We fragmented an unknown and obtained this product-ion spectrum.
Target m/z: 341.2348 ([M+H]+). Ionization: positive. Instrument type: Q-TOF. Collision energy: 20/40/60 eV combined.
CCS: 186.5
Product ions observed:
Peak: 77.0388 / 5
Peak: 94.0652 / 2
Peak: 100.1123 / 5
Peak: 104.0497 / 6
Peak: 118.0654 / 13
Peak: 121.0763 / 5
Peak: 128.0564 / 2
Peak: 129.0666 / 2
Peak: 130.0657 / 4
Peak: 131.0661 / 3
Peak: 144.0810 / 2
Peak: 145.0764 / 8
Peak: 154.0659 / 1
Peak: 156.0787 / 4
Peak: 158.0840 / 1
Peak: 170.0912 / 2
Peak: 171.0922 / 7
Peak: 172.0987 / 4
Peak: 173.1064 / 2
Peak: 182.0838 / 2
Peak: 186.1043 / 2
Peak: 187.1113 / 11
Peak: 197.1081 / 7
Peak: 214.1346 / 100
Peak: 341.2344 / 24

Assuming [M+H]+, what neutral mass results? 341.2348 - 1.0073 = 340.2275 Da.
Considering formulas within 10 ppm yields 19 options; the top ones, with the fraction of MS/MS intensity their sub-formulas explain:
C20H28N4O +3.6 ppm, 91%
C10H26F2N10O +4.7 ppm, 68%
C13H25FN10 +8.1 ppm, 33%
Formula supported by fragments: C20H28N4O, +3.6 ppm, RDBE 9.
Subformula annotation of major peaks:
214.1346 C13H16N3+, loss of C7H13NO
197.1081 C13H13N2+, loss of C7H16N2O
171.0922 C11H11N2+, loss of C9H18N2O
121.0763 C7H9N2+, loss of C13H20N2O
118.0654 C8H8N+, loss of C12H21N3O
100.1123 C6H14N+, loss of C14H15N3O
77.0388 C6H5+, loss of C14H24N4O; phenyl
Compound: Cc1nn(-c2ccccc2)c(C)c1NC(C)C(=O)N1CCCCCC1; Formula: C20H28N4O
